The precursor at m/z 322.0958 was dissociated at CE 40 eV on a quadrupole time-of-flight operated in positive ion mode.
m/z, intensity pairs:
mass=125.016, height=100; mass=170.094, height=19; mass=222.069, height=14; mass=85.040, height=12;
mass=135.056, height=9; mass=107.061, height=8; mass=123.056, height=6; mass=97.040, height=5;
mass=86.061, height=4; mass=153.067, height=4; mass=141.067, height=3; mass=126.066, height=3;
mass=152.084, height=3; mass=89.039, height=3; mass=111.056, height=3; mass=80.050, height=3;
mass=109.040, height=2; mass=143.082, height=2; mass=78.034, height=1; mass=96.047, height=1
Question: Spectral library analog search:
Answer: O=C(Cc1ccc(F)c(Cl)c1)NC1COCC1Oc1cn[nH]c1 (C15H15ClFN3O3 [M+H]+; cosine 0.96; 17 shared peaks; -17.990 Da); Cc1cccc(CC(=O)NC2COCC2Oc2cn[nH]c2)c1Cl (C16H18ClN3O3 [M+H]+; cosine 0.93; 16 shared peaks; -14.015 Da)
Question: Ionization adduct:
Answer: [M+H]+
Question: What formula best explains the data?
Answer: C15H16ClN3O3
Question: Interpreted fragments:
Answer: 222.069 C12H13ClNO+; 170.094 C7H12N3O2+; 125.016 C7H6Cl+; 123.056 C6H7N2O+; 107.061 C6H7N2+; 97.040 C4H5N2O+; 86.061 C4H8NO+; 85.040 C3H5N2O+
Question: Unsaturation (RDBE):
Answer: 9
Question: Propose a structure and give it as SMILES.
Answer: O=C(Cc1cccc(Cl)c1)NC1COCC1Oc1cn[nH]c1
